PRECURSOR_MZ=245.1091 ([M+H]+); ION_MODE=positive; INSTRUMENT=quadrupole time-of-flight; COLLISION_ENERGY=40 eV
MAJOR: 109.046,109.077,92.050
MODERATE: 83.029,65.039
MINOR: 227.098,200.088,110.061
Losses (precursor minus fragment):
H2O (water) to 227.098
From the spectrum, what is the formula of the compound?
C14H13FN2O
Output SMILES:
Cc1ccc(NC(=O)Cc2ccccc2F)nc1
